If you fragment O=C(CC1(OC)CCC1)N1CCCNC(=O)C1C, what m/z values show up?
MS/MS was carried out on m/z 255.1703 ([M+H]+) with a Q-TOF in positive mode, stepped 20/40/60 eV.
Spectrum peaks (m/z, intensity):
strong (>30%): 223.1449 95.0497 152.1076 195.1497 129.1027
medium (5-30%): 127.0873 101.1076 124.0760 84.0812
weak (<5%): 85.0654 255.1712 86.0605 96.0814
